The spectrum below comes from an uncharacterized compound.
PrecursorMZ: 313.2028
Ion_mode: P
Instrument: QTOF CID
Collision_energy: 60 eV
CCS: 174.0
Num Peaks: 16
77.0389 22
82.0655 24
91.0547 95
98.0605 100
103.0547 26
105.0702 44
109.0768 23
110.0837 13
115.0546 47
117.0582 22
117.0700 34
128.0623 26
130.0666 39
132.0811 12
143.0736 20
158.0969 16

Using [M+H]+, the arithmetic 313.2028 - 1.0073 gives 312.1955 Da for M.
My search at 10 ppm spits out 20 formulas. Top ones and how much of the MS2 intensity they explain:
C18H24N4O +1.6 ppm, 93%
C15H25FN4O2 -2.0 ppm, 89%
C16H29N2O2P -3.7 ppm, 89%
C11H21FN10 +6.6 ppm, 75%
On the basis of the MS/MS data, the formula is C18H24N4O (+1.6 ppm; 9 rings and double bonds).
With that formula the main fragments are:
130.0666 C9H8N+, loss of C9H17N3O
117.0700 C9H9+, loss of C9H16N4O
115.0546 C9H7+, loss of C9H18N4O
105.0702 C8H9+, loss of C10H16N4O
91.0547 C7H7+, loss of C11H18N4O; benzyl/tropylium
Observed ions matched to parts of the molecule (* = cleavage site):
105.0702 *CC(*)c1ccccc1
91.0547 *C(*)c1ccccc1
The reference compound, Cc1c(C(=O)N2CCC(C)(C)C(c3ccccc3)C2)nnn1C, has the formula C18H24N4O.
